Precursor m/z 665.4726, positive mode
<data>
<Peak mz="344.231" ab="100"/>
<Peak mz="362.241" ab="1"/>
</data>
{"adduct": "[2M+Na]+", "neutral_mass": "321.2416", "formula": "C18H31N3O2", "instrument": "Bruker timsTOF Pro 2", "collision_energy": "40 eV", "ccs": "283.2"}
